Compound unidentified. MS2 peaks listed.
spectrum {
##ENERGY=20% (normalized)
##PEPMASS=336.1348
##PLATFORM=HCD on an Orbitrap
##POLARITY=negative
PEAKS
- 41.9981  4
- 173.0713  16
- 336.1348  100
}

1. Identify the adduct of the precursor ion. [M-H]-
2. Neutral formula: C19H19N3O3
3. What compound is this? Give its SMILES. COc1cccc(-c2cc(C(=O)Nc3cc(CO)ccc3C)[nH]n2)c1
